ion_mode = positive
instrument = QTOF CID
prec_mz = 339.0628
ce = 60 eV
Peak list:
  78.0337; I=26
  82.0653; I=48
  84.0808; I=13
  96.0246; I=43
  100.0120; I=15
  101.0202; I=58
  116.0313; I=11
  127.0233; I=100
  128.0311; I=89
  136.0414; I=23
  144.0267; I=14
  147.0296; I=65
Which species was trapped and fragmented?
[M+H]+
From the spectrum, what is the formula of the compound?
C12H13F3N2O4S
Elemental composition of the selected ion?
C12H14F3N2O4S+
Main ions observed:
128.0311 C6H4F2N+; 84.0808 C5H10N+; 82.0653 C5H8N+; 78.0337 C5H4N+
Substructures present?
carboxylic acid; sulfonamide; pyridine; piperidine; trifluoromethyl
Structure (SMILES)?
O=C(O)C1CCCCN1S(=O)(=O)c1cccnc1C(F)(F)F
Name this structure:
1-{[2-(trifluoromethyl)pyridin-3-yl]sulfonyl}piperidine-2-carboxylic acid
